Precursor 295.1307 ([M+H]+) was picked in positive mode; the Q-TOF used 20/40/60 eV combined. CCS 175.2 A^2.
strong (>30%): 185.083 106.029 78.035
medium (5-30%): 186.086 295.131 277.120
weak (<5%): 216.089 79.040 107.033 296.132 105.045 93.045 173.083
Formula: C15H14N6O
Smiles: Cc1ccc(-n2nc(C)cc2NC(=O)c2cccnc2)nn1
